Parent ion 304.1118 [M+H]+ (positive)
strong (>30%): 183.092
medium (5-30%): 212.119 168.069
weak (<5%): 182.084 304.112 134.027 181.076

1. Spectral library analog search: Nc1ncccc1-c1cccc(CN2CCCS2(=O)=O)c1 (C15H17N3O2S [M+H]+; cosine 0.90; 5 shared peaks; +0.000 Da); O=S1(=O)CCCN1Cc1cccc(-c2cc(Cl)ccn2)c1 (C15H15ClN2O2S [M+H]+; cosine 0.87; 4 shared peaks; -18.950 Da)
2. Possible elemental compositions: C8H17N9S2 (-1.0 ppm), C15H17N3O2S (+1.2 ppm), C9H23Cl2N5S (-2.0 ppm), C16H18NO3P (+6.9 ppm); 45 CHNOPSFCl formulas within 10 ppm
3. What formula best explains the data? C15H17N3O2S
4. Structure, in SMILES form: c1cc(CN2CCCS2(=O)=O)cc(-c2ncccc2N)c1
5. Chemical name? 2-{[3-(3-aminopyridin-2-yl)phenyl]methyl}-1lambda6,2-thiazolidine-1,1-dione
6. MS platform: Bruker timsTOF Pro 2
7. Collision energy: 40 eV
8. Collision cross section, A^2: 164.8
